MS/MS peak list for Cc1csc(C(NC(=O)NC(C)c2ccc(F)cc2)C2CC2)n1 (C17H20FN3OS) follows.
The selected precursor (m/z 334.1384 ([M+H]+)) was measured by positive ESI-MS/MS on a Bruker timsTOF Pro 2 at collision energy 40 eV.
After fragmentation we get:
103.0544 3 C8H7+
112.0222 3
119.0729 3 C8H9N+
123.0609 7 C8H8F+
137.0297 24 C7H7NS+
150.0377 33 C8H8NS+
152.0534 100
154.0502 5
CCS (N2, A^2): 175.6
